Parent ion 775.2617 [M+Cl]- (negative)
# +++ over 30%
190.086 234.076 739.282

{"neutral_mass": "740.2914", "formula": "C37H48N4O8S2", "smiles": "CCC(NC(=O)C(NC(=O)COc1cc2c(cc1SC)N(c1ccccc1)CC(CCCC)(CCCC)NS2(=O)=O)c1ccc(O)cc1)C(=O)O", "name": "Odevixibat", "instrument": "Orbitrap ID-X", "collision_energy": "15% (normalized)"}
